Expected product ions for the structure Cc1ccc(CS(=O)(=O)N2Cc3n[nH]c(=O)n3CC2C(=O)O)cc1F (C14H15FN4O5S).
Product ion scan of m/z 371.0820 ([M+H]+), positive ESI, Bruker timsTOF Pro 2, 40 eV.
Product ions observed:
#m/e,Int. (%),ion
86.0358,4,C2H4N3O+
98.0358,2,
100.0400,6,C4H6NO2+
103.0550,5,
123.0612,100,C8H8F+
139.0621,25,
184.0602,3,
185.0676,31,
Ion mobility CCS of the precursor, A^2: 179.9
